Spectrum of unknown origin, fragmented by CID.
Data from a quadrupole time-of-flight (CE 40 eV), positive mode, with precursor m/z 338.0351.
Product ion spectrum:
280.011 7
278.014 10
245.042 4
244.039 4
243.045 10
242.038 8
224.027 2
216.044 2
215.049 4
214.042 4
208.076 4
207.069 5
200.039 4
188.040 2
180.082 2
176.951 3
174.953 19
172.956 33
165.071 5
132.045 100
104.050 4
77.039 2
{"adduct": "[M+H]+", "formula": "C16H13Cl2NO3", "smiles": "COC(=O)Cc1cccc(NC(=O)c2c(Cl)cccc2Cl)c1"}
